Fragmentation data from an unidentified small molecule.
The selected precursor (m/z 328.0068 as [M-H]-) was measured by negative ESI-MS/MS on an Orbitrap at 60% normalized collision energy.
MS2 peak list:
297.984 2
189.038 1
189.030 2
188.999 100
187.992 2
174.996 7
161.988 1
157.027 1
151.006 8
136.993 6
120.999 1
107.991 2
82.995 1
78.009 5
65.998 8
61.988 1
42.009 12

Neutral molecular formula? C14H8ClN5OS
Elucidated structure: Clc1ccc(-n2nnnc2-c2cnoc2-c2cccs2)cc1
